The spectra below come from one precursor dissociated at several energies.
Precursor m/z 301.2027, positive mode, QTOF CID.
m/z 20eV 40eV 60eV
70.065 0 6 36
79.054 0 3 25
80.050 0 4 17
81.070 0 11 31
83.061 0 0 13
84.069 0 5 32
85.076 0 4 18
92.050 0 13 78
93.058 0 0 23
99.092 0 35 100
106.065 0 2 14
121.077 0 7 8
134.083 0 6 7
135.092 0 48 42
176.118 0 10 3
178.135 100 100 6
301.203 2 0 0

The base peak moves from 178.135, C10H16N3+, at the lowest energy to 99.092, C5H11N2+, at the highest.
1. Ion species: [M+H]+
2. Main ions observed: 178.135 C10H16N3+, 176.118 C10H14N3+, 135.092 C8H11N2+, 106.065 C7H8N+, 99.092 C5H11N2+, 93.058 C6H7N+, 92.050 C6H6N+, 85.076 C4H9N2+
3. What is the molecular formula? C17H24N4O
4. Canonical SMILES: O=C(NC1C=CCCC1)N1CCN(Cc2ccccn2)CC1
